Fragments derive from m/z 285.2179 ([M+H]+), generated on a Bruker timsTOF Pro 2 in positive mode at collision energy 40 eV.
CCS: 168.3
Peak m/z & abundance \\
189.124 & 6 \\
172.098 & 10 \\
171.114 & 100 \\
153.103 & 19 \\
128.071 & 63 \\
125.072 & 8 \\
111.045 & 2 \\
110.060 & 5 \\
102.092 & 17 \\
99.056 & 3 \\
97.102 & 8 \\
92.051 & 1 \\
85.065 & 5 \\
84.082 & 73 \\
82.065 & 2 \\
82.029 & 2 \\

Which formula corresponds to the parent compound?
C15H28N2O3
Fragment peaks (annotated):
172.098 C8H14NO3+, 171.114 C8H15N2O2+, 153.103 C8H13N2O+, 128.071 C6H10NO2+, 125.072 C6H9N2O+, 102.092 C5H12NO+, 97.102 C7H13+, 84.082 C5H10N+
List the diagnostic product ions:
84.082 = tetrahydropyridinium (piperidine type)
Translate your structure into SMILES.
C1CCCC(OCCNC(=O)N2CCCC(O)C2)C1C
